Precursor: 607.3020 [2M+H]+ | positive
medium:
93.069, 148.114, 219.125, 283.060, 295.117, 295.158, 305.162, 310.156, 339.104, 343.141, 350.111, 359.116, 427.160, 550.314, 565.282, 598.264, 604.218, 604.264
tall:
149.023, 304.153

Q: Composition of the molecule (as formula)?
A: C17H21NO4
Q: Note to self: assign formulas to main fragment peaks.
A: 148.114 C10H14N+
Q: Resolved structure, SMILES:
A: O=C(O)c1cccc(C(=O)N2CCC(C3CCCO3)CC2)c1
Q: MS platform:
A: Bruker timsTOF Pro 2
Q: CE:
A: 20/40/60 eV combined
Q: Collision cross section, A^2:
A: 231.4
